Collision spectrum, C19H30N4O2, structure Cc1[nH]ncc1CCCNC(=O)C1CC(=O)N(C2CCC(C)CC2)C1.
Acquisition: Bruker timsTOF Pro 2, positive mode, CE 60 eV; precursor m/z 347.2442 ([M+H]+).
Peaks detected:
mass <- c(84.0448, 95.0607, 97.1014, 112.0397, 123.0923, 140.0709, 140.1184, 222.1233)
ab <- c(20, 100, 15, 16, 67, 15, 13, 8)
ann <- c("C4H6NO+", "C5H7N2+", "C7H13+", "C5H6NO2+", "C7H11N2+", "C7H10NO2+", "C7H14N3+", "C11H16N3O2+")
CCS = 182.8
